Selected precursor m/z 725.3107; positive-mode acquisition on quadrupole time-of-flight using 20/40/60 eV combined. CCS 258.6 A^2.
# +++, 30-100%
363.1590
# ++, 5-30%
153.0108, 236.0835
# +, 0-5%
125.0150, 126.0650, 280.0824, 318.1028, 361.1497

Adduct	[2M+H]+
Neutral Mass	362.1510
Formula	C18H23ClN4O2
Precursor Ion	C36H47Cl2N8O4+
Fragments	236.0835 C13H15ClNO+; 153.0108 C8H6ClO+
Smiles	Cc1ccc(C(=O)N2CCCCC2c2nnc(CN(C)C)o2)cc1Cl
